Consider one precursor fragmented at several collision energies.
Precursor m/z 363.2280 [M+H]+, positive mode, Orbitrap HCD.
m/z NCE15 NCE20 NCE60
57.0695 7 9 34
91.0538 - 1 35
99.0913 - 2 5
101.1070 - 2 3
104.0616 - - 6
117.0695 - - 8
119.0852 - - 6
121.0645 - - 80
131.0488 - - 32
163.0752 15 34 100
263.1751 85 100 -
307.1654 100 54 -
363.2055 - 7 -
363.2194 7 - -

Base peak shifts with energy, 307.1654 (C16H23N2O4+) first, then 163.0752 (C10H11O2+) at the top of the ramp.
Q: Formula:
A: C20H30N2O4
Q: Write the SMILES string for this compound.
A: COC(=O)Cc1ccc(CN2CCN(C(=O)OC(C)(C)C)C(C)C2)cc1
